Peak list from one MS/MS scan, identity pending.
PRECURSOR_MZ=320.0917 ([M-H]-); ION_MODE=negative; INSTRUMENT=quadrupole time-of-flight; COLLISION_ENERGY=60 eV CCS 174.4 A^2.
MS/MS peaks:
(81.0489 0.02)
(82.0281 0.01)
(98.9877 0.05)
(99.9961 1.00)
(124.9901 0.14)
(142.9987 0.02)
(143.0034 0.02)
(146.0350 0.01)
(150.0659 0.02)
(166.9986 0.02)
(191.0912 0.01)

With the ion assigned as [M-H]-, the free molecule has mass 320.0917 + 1.0073 = 321.0990.
Elemental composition C14H16ClN5O2 (-0.9 ppm, RDBE 9), picked from 60 formulas within 10 ppm.
Here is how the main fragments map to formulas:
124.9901 C5H2ClN2-, loss of C9H13N3O2
99.9961 C4H3ClN-, loss of C10H12N4O2
98.9877 C4H2ClN-, loss of C10H13N4O2
Matched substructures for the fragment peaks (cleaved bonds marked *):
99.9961 *c1cc(Cl)c[nH]1
98.9877 *c1cc(Cl)c[nH]1
Verdict: N(C(=O)c1cc(Cl)c[nH]1)C1CCC(=O)NC1c1cncn1C (formula C14H16ClN5O2).
